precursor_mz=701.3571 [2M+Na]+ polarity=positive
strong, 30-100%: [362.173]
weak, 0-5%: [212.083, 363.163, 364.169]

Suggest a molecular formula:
C21H25NO3
Which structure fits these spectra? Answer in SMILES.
CCCOc1cccc(CC(=O)NCCc2ccc3c(c2)CCO3)c1
Which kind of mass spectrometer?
Bruker timsTOF Pro 2
Energy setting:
60 eV
CCS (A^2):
260.6
